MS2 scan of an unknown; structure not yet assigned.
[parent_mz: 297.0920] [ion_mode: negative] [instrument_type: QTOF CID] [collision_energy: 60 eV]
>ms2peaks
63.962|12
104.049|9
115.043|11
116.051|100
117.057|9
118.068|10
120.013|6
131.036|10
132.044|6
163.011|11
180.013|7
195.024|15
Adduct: [M-H]-
Best-fit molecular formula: C13H18N2O4S
Inferred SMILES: COC(=O)CNc1cccc(S(=O)(=O)NC2CC2)c1C
Name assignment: methyl 2-{[3-(cyclopropylsulfamoyl)-2-methylphenyl]amino}acetate
